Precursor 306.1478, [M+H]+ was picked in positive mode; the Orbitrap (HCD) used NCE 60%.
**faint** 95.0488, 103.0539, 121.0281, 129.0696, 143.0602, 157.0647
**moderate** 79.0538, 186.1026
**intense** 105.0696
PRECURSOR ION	C20H20NO2+
FORMULA	C20H19NO2
SMILES	Cc1ccc(CNC(=O)COc2cccc3ccccc23)cc1
